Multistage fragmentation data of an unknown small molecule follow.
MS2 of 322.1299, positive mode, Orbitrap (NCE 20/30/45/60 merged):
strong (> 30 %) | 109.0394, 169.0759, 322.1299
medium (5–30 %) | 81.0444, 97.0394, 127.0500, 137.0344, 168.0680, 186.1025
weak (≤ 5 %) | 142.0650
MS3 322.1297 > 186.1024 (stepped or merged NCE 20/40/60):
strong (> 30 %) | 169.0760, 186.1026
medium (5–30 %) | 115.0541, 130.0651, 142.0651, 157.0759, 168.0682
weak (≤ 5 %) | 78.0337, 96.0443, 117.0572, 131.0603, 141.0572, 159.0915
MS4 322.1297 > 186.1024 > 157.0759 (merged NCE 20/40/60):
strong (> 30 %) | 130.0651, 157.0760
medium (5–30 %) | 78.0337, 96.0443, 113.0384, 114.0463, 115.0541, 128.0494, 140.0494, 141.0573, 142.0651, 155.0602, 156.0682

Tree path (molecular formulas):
C17H16N5O2+ -(C6H4N2O2)-> C11H12N3+ -(CH3N)-> C10H9N2+
Precursor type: [M+H]+
Which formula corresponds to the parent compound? C17H15N5O2
Structure, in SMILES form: O=C(Cn1ncccc1=O)NCc1cccnc1-c1cccnc1
